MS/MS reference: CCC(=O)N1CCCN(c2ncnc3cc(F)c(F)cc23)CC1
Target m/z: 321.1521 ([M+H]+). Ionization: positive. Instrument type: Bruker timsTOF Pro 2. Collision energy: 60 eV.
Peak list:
84.081 14 C5H10N+
113.019 3
140.031 11
152.030 2
153.037 3
154.045 3
164.031 11
165.027 47 C8H3F2N2+
167.042 38 C8H5F2N2+
174.047 4
180.049 3
181.058 69
182.056 18
193.044 3
193.057 6 C10H7F2N2+
194.053 100 C9H6F2N3+
206.053 4 C10H6F2N3+
208.068 28 C10H8F2N3+
220.070 3 C11H8F2N3+
222.084 15 C11H10F2N3+
Ion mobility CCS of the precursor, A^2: 167.6
